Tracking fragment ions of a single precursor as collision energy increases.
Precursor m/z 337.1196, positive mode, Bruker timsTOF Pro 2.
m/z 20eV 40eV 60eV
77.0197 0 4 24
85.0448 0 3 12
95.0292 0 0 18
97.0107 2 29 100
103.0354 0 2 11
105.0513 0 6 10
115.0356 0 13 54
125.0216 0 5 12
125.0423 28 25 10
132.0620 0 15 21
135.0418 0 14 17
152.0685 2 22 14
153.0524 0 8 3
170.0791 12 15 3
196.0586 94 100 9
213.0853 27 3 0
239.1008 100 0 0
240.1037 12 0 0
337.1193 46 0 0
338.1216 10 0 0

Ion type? [M+H]+. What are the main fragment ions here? 170.0791 C6H11F3NO+; 152.0685 C6H9F3N+; 135.0418 C6H6F3+; 132.0620 C6H8F2N+; 125.0423 C7H9S+; 125.0216 C4H4F3O+; 115.0356 C6H5F2+; 105.0513 C5H7F2+. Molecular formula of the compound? C14H19F3N2O2S. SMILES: CC(Cc1cccs1)NC(=O)N1CCC(O)(C(F)(F)F)CC1.
